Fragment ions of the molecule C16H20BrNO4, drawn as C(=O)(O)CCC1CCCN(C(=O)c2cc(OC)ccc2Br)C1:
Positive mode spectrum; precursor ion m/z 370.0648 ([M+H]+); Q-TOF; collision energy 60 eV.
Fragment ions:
+++ > 30 % | 78.0475 / 154.9494 / 169.9367 / 184.9598 / 212.9568
+ ≤ 5 % | 77.0397 / 105.0345 / 156.9667
Ion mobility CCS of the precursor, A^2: 172.4
